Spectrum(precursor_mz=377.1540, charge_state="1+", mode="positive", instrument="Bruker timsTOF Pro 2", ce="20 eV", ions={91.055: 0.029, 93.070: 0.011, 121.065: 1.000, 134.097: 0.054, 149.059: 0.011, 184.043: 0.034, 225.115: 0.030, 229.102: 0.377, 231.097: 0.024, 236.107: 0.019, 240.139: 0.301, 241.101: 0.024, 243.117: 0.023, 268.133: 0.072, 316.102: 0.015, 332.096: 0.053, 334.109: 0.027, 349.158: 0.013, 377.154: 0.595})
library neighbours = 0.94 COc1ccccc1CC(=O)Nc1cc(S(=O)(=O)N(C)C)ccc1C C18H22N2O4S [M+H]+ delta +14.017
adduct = [M+H]+
formula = C19H24N2O4S
neutral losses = C2H7N (dimethylamine or ethylamine) to 332.096
groups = amide, methoxy, sulfonamide, benzene ring
smiles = COc1ccccc1CC(=O)Nc1cc(S(=O)(=O)N(C)C)cc(C)c1C
